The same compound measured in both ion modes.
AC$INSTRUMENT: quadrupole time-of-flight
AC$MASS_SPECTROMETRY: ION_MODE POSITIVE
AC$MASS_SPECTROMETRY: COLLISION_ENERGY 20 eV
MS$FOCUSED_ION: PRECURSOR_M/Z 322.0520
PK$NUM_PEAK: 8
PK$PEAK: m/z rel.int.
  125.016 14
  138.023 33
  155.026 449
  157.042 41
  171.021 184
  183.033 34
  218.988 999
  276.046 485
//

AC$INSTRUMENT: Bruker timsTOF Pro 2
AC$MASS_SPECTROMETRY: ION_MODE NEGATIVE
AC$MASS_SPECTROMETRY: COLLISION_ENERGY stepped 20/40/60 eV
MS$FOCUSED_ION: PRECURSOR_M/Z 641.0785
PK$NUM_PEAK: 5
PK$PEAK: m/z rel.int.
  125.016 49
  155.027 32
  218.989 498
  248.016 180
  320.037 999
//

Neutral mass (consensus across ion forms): 321.0447 from 322.0520 as [M+H]+, 321.0429 from 641.0785 as [2M-H]-
1. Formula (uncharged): C12H16ClNO5S
2. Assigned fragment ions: from the [2M-H]- precursor, 320.037 C12H15ClNO5S-, 248.016 C9H11ClNO3S-, 218.989 C8H8ClO3S-, 155.027 C8H8ClO-, 125.016 C7H6Cl-
3. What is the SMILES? COc1cc(C)c(S(=O)(=O)N(C)C(C)C(=O)O)cc1Cl
